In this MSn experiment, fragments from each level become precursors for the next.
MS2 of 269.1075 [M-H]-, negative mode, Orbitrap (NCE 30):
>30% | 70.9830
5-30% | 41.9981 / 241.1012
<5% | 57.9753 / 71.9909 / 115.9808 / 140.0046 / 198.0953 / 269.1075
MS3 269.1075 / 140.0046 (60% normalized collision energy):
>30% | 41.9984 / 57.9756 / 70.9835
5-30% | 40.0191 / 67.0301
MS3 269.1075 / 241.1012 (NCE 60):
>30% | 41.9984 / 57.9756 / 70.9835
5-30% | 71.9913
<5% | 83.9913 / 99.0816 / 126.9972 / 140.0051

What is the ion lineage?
C11H17N4O2S-, minus N2 gives C11H17N2O2S-
FORMULA: C11H18N4O2S
SMILES: CC(C)CC1COCCN1C(=O)Nc1cnns1
